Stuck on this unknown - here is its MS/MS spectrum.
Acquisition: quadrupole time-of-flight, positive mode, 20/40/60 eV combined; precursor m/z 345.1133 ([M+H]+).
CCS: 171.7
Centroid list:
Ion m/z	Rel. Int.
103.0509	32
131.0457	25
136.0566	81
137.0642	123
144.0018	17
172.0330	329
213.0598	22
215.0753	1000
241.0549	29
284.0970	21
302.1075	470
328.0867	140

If [M+H]+ is correct, the neutral compound is 345.1133 - 1.0073 = 344.1060 Da.
Taking C14H18ClFN4O3 from the 93 candidates at 10 ppm (+2.5 ppm error, RDBE 7).
So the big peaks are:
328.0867 C14H16ClFN3O3+, loss of ammonia (H3N)
302.1075 C13H18ClFN3O2+, loss of isocyanic acid (CHNO)
215.0753 C10H13ClFN2+, loss of C4H6N2O3
172.0330 C8H8ClFN+, loss of C6H11N3O3
137.0642 C8H8FN+, loss of C6H11ClN3O3
Product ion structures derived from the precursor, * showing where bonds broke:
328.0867 *C(=O)NC(CO)C(=O)N1CCN(c2ccc(F)cc2Cl)CC1
302.1075 *NC(CO)C(=O)N1CCN(c2ccc(F)cc2Cl)CC1
215.0753 *N1CCN(c2ccc(F)cc2Cl)CC1
The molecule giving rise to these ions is NC(=O)NC(CO)C(=O)N1CCN(c2ccc(F)cc2Cl)CC1 (C14H18ClFN4O3).
